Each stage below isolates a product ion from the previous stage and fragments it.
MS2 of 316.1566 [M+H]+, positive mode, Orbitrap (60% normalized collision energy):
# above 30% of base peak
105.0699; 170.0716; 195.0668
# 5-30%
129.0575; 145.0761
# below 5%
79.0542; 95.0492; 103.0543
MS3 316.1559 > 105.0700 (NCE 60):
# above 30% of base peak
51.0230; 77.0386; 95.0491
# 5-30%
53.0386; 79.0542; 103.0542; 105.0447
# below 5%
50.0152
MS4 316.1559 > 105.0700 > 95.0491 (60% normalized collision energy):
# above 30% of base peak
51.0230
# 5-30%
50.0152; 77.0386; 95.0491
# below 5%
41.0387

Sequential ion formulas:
C19H18N5+ -(C11H9N5)-> C8H9+
{"formula": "C19H17N5", "smiles": "n1cccc2c(NC(=NC(C)c3ccccc3)NC#N)cccc12"}
